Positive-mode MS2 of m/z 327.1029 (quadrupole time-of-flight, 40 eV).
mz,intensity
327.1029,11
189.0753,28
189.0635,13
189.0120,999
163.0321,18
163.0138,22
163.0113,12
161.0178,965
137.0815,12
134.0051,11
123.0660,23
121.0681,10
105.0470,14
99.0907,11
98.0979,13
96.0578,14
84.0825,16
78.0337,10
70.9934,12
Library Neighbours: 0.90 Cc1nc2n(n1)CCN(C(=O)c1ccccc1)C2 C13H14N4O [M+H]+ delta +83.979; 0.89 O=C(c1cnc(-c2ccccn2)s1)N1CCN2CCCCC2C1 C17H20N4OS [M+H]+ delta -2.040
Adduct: [M+H]+
Formula: C15H14N6OS
Fragments: 189.0120 C9H5N2OS+, 161.0178 C8H5N2S+
Smiles: Cc1nnc2n1CCN(C(=O)c1cnc(-c3ccccn3)s1)C2
